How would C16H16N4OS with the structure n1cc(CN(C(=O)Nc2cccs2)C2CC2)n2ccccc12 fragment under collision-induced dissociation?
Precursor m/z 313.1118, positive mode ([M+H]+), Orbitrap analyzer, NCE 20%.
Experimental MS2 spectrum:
strong (>30%): 313.1118 [C16H17N4OS+]
medium (5-30%): 188.1184 [C11H14N3+] 131.0605 [C8H7N2+] 70.0651 [C4H8N+]
weak (<5%): 119.0606 [C7H7N2+]
